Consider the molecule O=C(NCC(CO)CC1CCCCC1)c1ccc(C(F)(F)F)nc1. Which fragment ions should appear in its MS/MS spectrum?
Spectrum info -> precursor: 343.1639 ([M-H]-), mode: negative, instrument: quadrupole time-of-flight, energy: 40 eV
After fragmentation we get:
{"ms2": [[68.996, 2], [76.020, 3], [137.097, 3], [139.113, 86], [146.022, 100], [189.027, 4], [343.162, 4]]}
